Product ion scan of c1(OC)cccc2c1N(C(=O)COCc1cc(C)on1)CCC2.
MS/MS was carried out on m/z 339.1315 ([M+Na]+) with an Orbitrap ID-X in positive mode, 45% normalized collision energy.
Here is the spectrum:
strong (>30%): 176.1072 [C11H14NO+] 189.0786 [C11H11NO2+]
medium (5-30%): 148.0755 [C9H10NO+] 161.0831 [C10H11NO+] 173.0838 [C11H11NO+] 176.0712 [C10H10NO2+] 184.0734 [C10H11NNaO+] 198.0531 [C10H9NNaO2+] 204.1026 [C12H14NO2+] 339.1327 [C17H20N2NaO4+]
